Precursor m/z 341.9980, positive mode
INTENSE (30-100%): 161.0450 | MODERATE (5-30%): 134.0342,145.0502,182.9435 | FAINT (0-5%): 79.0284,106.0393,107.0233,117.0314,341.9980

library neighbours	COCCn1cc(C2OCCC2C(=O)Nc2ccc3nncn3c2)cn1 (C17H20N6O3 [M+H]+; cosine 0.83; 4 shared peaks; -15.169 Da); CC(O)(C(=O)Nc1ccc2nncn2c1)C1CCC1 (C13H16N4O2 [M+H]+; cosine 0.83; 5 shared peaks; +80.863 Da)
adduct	[M+H]+
neutral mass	340.9912
formula	C14H8BrN5O
smiles	Brc1ccc(-c2nc(-c3ccc4nncn4c3)no2)cc1
name	5-(4-BROMOPHENYL)-3-{[1,2,4]TRIAZOLO[4,3-A]PYRIDIN-6-YL}-1,2,4-OXADIAZOLE
instrument	Orbitrap ID-X
collision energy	60% (normalized)
